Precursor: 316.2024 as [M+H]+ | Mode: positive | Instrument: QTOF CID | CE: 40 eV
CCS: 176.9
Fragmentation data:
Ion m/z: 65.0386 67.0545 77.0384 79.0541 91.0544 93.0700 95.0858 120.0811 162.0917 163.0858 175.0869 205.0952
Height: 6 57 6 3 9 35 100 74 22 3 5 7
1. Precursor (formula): C18H26N3O2+
2. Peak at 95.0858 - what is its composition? C7H11+
3. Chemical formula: C18H25N3O2
4. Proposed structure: CC(=O)Nc1ccc(CCNC(=O)NC(C2CC2)C2CC2)cc1
